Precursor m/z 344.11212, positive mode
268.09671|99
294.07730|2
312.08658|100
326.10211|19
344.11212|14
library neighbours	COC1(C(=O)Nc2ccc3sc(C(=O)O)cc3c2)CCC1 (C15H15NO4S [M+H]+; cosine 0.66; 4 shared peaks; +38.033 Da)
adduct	[M+H]+
candidate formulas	C10H21N3O8S (-0.3 ppm), C13H26ClNO3S2 (+1.7 ppm), C18H17NO6 (-2.2 ppm); 37 CHNOPSFCl formulas within 5 ppm
formula	C18H17NO6
fragments	326.10211 C18H16NO5+, 312.08658 C17H14NO5+, 268.09671 C16H14NO3+
neutral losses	H2O (water) to 326.10211, CH4O (methanol) to 312.08658
smiles	COC(=O)c1cc(-c2cc3c(cc2C(=O)O)OCO3)n2c1CCCC2
instrument	Orbitrap ID-X
collision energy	20% (normalized)
